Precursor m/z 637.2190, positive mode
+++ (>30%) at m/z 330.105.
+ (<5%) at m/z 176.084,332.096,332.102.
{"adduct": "[2M+Na]+", "formula": "C15H18FN3OS", "instrument": "Bruker timsTOF Pro 2", "collision_energy": "40 eV", "ccs": "242.1"}
